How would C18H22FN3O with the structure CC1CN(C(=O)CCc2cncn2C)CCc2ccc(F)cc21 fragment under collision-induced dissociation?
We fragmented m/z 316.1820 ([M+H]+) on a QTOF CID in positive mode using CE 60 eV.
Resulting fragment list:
95.0611 [100]  109.0769 [75]  137.0719 [15](C7H9N2O+)  166.0982 [13](C8H12N3O+)  135.0613 [9](C9H8F+)  109.0455 [7](C7H6F+)
123.0616 [7](C8H8F+)  83.0611 [5](C4H7N2+)  148.0691 [3](C10H9F+)  163.0927 [3](C11H12F+)  115.0548 [3]  81.0457 [3]
103.0549 [3]  133.0455 [2](C9H6F+)
